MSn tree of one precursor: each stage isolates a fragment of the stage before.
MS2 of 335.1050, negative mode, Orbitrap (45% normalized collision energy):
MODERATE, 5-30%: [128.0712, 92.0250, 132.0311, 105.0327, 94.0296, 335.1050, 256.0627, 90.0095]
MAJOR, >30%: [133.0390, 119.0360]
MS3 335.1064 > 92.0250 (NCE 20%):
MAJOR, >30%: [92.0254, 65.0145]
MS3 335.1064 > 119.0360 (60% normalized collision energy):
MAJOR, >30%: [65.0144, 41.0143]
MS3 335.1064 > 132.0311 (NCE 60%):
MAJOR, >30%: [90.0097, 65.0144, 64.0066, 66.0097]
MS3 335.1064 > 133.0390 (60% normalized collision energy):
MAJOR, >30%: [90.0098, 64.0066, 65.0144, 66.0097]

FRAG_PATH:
C17H12FN6O- -(C12H9FN2O)-> C5H3N4-
C17H12FN6O- -(C12H10FNO)-> C5H2N5-
C17H12FN6O- -(C12H9FNO)-> C5H3N5-
{"adduct": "[M-H]-", "formula": "C17H13FN6O", "smiles": "Fc1cc(CNc2ncnc3[nH]ncc23)ccc1Oc1cccnc1"}
